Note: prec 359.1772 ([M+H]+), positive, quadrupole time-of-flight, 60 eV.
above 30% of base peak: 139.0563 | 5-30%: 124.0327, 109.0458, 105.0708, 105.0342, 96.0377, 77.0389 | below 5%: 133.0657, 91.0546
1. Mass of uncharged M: 358.1693
2. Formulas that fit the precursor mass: C13H29ClFN4O2P (-0.4 ppm), C20H23FN2O3 (+1.8 ppm), C19H28ClFO3 (-3.3 ppm), C16H27F4O2P (+4.0 ppm); 67 CHNOPSFCl formulas within 10 ppm
3. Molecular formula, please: C20H23FN2O3
4. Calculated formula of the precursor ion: C20H24FN2O3+
5. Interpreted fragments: 139.0563 C8H8FO+, 96.0377 C6H5F+, 77.0389 C6H5+
6. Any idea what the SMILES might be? COc1ccc(CN(C)CC(=O)NC2CCOc3ccccc32)cc1F
